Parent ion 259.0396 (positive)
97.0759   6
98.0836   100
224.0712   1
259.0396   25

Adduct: [M+H]+
Formula: C11H12Cl2N2O
Precursor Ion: C11H13Cl2N2O+
Class: Halobenzenes
Groups: benzene ring; aryl chloride
Smiles: c1(Cl)cccc(Cl)c1OC(C)C1=NCCN1
Name: Lofexidine
Instrument: Orbitrap ID-X
Collision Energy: 20% (normalized)
